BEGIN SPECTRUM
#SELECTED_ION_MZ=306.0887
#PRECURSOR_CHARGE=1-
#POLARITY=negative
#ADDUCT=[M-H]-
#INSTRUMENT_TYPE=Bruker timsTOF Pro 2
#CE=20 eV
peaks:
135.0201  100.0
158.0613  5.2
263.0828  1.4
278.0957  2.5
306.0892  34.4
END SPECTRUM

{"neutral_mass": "307.0957", "candidate_formulas": "C17H13N3O3 (+0.9 ppm), C9H17F4N3O2S (-5.8 ppm), C12H19F2N3S2 (-9.3 ppm); 47 CHNOPSFCl formulas within 10 ppm", "formula": "C17H13N3O3", "rdbe": "13", "smiles": "Cc1ccc(-c2cnc(Cn3c(=O)oc4cccnc43)o2)cc1"}
